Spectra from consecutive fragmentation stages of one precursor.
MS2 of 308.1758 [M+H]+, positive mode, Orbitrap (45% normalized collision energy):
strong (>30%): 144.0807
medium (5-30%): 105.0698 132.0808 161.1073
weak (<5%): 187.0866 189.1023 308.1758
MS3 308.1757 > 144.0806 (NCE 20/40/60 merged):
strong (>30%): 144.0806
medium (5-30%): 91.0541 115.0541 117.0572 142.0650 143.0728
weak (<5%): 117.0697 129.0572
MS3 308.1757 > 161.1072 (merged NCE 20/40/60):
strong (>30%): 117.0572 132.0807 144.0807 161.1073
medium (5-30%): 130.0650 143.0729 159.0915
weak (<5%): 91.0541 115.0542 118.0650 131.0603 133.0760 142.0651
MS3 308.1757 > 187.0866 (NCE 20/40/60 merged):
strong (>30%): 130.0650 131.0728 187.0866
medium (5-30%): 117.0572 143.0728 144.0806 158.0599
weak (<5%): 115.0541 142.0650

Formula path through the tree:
C19H22N3O+ -(C9H12N2O)-> C10H10N+
C19H22N3O+ -(C9H9NO)-> C10H13N2+
C19H22N3O+ -(C8H11N)-> C11H11N2O+
Question: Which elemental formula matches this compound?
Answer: C19H21N3O
Question: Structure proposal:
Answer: CC(NC(=O)N1CCC2Cc3ncccc3C21)c1ccccc1
